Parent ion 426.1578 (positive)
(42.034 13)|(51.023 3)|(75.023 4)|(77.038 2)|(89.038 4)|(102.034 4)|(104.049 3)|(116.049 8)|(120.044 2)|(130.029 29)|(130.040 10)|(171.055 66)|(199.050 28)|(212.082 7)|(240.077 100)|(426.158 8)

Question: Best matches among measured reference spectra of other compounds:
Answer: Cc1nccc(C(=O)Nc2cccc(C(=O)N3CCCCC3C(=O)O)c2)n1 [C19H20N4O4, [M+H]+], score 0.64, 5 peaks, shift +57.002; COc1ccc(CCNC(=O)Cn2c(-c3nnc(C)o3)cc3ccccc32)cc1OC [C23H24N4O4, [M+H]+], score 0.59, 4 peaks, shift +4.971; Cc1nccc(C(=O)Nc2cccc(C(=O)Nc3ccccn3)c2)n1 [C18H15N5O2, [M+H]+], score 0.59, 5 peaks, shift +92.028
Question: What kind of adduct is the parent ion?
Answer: [M+H-H2O]+
Question: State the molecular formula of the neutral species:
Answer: C24H21N5O4
Question: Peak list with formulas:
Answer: 240.077 C13H10N3O2+; 199.050 C11H7N2O2+; 171.055 C10H7N2O+; 130.029 C8H4NO+; 42.034 C2H4N+
Question: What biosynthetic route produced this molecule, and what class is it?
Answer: Alkaloids / Anthranilic acid alkaloids
Question: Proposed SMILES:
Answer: C1C2C(=O)N(C)C(OC13c1ccccc1N1C(=O)C(C)NC13)c1nc3ccccc3c(=O)n12
Question: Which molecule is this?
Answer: Cottoquinazoline F
Question: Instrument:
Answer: Orbitrap ID-X, MSn scans merged into one pseudo-MS2
Question: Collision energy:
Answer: stepped or merged NCE 20/30/40/60
